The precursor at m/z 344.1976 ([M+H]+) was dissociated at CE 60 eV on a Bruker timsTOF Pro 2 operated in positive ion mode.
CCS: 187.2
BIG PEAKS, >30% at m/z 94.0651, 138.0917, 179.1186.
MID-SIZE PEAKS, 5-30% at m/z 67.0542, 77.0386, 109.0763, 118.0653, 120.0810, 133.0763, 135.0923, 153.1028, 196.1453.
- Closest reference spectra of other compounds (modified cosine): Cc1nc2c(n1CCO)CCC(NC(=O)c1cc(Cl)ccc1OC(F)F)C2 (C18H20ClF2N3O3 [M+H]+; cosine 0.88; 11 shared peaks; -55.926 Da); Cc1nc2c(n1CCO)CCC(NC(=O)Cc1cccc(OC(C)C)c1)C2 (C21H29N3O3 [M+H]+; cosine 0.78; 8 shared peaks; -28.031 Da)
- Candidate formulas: C19H25N3O3 (+2.1 ppm), C12H30FN5OS2 (+8.0 ppm), C17H24F3N3O (+9.3 ppm); 40 CHNOPSFCl formulas within 10 ppm
- Best-fit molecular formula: C19H25N3O3
- Peak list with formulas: 179.1186 C10H15N2O+; 153.1028 C8H13N2O+; 138.0917 C8H12NO+; 135.0923 C8H11N2+; 133.0763 C8H9N2+; 120.0810 C8H10N+; 118.0653 C8H8N+; 77.0386 C6H5+
- Diagnostic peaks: 77.0386 = phenyl
- Annotated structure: C(CO)n1c(C)nc2c1CCC(NC(=O)c1cc(C)cc(C)c1O)C2
- Compound: 2-hydroxy-N-[1-(2-hydroxyethyl)-2-methyl-4,5,6,7-tetrahydro-1H-1,3-benzodiazol-5-yl]-3,5-dimethylbenzamide
